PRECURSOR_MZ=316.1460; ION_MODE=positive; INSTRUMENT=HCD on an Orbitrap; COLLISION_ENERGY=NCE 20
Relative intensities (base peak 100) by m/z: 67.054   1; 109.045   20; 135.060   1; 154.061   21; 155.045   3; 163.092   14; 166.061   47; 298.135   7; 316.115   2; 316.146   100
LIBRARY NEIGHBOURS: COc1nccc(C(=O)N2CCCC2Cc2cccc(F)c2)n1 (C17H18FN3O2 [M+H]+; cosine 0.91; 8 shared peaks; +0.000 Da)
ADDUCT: [M+H]+
FORMULA: C17H18FN3O2
FRAGMENTS: 298.135 C17H17FN3O+; 166.061 C7H8N3O2+; 163.092 C11H12F+; 154.061 C6H8N3O2+; 109.045 C7H6F+
SMILES: COc1cc(C(=O)N2CCCC2Cc2ccc(F)cc2)ncn1
